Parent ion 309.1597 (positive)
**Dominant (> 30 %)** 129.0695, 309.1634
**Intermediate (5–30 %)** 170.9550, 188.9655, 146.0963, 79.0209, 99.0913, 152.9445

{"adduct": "[M+H-H2O]+", "formula": "C19H22N2O3", "precursor_ion": "C19H21N2O2+", "groups": "alcohol; urea; benzene ring", "smiles": "c1(OCC)ccc(NC(=O)NCC2(O)Cc3ccccc3C2)cc1", "instrument": "Orbitrap ID-X", "collision_energy": "NCE 30%"}
